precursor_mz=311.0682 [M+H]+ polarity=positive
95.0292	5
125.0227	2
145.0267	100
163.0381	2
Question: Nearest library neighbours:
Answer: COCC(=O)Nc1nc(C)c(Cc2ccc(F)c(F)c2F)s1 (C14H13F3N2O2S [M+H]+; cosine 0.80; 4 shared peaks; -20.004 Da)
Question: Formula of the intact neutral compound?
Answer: C11H13F3N2O3S
Question: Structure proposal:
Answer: CC(=O)NCCNS(=O)(=O)c1cccc(C(F)(F)F)c1
Question: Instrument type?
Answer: Bruker timsTOF Pro 2
Question: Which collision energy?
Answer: 60 eV
Question: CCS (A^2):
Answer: 190.0
